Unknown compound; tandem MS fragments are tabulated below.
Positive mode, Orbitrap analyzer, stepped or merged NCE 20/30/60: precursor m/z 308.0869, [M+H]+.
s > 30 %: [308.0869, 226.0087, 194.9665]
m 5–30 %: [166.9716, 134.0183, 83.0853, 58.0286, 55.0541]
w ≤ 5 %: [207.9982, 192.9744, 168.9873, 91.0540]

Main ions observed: 226.0087 C10H9ClNOS+, 194.9665 C9H4ClOS+, 166.9716 C8H4ClS+, 58.0286 C2H4NO+, 55.0541 C4H7+
Elemental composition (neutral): C16H18ClNOS
Can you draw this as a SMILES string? CN(C(=O)c1sc2ccccc2c1Cl)C1CCCCC1
